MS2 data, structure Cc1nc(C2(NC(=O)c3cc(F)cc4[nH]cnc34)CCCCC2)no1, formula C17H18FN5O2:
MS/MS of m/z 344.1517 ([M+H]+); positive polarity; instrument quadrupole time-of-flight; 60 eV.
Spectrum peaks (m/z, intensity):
# MAJOR
163.0323	135.0358 [C7H4FN2+]
# MODERATE
108.0248	81.0707 [C6H9+]	79.0550	162.0468 [C8H5FN3+]	123.0921 [C7H11N2+]
# MINOR
77.0394	106.0656 [C7H8N+]	153.0461	81.0145
